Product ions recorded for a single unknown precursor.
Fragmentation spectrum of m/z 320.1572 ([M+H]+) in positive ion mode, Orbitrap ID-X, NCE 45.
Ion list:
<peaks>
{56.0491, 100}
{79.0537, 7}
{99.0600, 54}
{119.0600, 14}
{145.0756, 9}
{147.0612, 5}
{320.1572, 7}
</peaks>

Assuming [M+H]+, subtracting the adduct gives 320.1572 - 1.0073 = 319.1499 Da for the neutral.
Formula: C17H19F2N3O, +1.0 ppm, RDBE 9 (one of 15 candidates at 5 ppm).
Interpreting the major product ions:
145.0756 C9H9N2+, loss of C8H11F2NO
119.0600 C7H7N2+, loss of C10H13F2NO
99.0600 C6H8F+, loss of C11H12FN3O
79.0537 C6H7+, loss of C11H13F2N3O
56.0491 C3H6N+, loss of C14H14F2N2O
Confirmed: O=C(C1CCC(F)(F)CC1)N1CC(n2cnc3ccccc32)C1 (C17H19F2N3O).
